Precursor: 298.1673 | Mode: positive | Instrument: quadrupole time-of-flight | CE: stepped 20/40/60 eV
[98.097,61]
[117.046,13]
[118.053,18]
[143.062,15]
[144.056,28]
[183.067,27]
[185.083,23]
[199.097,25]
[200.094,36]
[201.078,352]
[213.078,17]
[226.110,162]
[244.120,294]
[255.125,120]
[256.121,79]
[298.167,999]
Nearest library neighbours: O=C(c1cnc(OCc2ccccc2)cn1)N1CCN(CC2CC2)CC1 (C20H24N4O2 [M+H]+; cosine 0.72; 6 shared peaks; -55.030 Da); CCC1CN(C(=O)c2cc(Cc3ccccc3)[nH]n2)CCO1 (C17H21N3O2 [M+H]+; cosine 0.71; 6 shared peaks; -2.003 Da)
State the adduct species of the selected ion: [M+H]+
Assigned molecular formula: C16H19N5O
Translate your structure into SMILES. Cc1nc2c3ccccc3nc(N(CCO)CC3CC3)n2n1
Name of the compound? 2-[(cyclopropylmethyl)({2-methyl-[1,2,4]triazolo[1,5-c]quinazolin-5-yl})amino]ethan-1-ol
